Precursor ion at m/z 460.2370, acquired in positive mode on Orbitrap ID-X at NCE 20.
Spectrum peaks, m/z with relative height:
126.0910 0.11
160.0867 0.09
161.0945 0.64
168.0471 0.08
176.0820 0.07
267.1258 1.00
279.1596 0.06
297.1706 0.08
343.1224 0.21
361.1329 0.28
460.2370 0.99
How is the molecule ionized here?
[M+H]+
Formula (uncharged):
C23H33N5O3S
Which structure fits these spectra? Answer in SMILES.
Cc1c(C(=O)N2CCC(C)CC2)c(S(=O)(=O)N2CCN(c3ccccn3)CC2)c(C)n1C
What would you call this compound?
1-(PYRIDIN-2-YL)-4-{[1,2,5-TRIMETHYL-4-(4-METHYLPIPERIDINE-1-CARBONYL)-1H-PYRROL-3-YL]SULFONYL}PIPERAZINE
